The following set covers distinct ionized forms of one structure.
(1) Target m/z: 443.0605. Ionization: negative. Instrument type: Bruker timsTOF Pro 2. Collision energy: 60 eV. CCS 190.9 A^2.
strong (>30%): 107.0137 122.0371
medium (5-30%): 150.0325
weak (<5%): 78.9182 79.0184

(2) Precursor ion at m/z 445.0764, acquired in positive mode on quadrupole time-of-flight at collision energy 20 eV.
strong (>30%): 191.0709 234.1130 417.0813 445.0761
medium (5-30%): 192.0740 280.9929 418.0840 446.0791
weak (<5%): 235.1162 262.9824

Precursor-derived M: 444.0678 from 443.0605 as [M-H]-, 444.0691 from 445.0764 as [M+H]+.
FORMULA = C21H21BrN2O4
FRAGMENTS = from the [M+H]+ precursor, 417.0813 C20H22BrN2O3+, 280.9929 C11H10BrN2O2+, 234.1130 C13H16NO3+, 191.0709 C11H11O3+
SMILES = C1(=O)NCCN(C(=O)c2ccc(OCC=C)c(OC)c2)C1c1ccc(Br)cc1
